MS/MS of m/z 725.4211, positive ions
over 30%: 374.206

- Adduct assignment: [2M+Na]+
- Which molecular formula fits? C18H29N3O4
- Fragment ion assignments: 374.206 C18H29N3NaO4+
- Which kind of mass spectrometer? Bruker timsTOF Pro 2
- CE: 60 eV
- CCS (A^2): 262.2
